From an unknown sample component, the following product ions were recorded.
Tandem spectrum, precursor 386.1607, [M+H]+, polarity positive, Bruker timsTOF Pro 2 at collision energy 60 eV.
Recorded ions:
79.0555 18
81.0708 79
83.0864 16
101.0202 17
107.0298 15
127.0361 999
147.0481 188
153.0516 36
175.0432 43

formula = C19H25F2NO3S
smiles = O=C(CC1CCCS(=O)(=O)C1)NC1(c2ccc(F)cc2F)CCCCC1
